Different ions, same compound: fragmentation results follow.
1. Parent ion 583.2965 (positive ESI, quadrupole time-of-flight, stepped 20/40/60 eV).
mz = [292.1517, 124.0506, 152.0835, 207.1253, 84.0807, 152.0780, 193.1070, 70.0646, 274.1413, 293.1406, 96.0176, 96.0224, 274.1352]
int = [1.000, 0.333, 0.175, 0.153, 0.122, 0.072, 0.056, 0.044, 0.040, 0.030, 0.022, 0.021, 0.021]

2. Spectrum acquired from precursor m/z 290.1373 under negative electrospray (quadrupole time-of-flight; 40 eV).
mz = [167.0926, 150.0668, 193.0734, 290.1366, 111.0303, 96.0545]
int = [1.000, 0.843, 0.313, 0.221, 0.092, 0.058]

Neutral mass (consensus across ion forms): 291.1446 from 583.2965 as [2M+H]+; 291.1446 from 290.1373 as [M-H]-
- Formula: C12H17N7O2
- Major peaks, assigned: from the [M-H]- precursor, 193.0734 C8H9N4O2-, 167.0926 C7H11N4O-, 150.0668 C7H8N3O-, 111.0303 C3H3N4O-
- Report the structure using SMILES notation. CCn1ncc(C(=O)N2CCCCC2c2nc(=O)[nH][nH]2)n1
